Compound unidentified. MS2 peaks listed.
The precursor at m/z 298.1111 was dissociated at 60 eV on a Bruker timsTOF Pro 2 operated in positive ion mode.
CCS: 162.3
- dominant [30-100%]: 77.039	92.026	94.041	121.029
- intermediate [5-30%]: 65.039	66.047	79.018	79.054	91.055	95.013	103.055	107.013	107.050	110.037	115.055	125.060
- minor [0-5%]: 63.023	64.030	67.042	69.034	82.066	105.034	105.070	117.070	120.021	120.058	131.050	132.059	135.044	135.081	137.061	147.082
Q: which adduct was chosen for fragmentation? [M+H]+. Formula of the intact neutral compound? C14H19NO4S. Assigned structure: C=CCN(CC=C)S(=O)(=O)c1ccc(OC)c(OC)c1. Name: 3,4-dimethoxy-N,N-bis(prop-2-en-1-yl)benzene-1-sulfonamide.
